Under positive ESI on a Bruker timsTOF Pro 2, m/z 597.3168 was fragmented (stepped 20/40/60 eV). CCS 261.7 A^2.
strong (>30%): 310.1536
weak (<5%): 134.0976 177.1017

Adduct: [2M+Na]+
Neutral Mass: 287.1634
Formula: C16H21N3O2
Fragments: 310.1536 C16H21N3NaO2+, 134.0976 C9H12N+
Groups: amide, pyridine
Smiles: CC(C)c1cc(C(=O)NC(c2ccccn2)C(C)C)no1
